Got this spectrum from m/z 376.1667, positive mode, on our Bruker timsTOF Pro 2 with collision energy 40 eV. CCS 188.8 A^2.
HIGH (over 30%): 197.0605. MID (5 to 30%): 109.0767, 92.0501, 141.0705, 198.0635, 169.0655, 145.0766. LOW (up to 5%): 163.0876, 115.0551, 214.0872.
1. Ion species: [M+H]+
2. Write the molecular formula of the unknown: C22H21N3O3
3. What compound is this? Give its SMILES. O=C(CCNC(=O)c1cccc(Oc2ccccc2)c1)NCc1ccccn1
